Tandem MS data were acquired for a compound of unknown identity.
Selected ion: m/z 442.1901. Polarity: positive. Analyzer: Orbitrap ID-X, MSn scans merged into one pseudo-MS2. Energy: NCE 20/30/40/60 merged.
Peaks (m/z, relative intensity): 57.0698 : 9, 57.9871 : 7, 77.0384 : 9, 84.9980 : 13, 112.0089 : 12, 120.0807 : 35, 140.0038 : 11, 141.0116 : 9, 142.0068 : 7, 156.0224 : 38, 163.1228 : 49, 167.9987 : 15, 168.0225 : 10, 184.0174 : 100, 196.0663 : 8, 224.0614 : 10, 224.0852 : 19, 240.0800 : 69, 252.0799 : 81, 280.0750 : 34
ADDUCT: [M+H]+
FORMULA: C22H27N5O3S
SMILES: CC(C)CN1C(=O)CSc2cnn(CC(=O)N3CCN(c4ccccc4)CC3)c(=O)c21
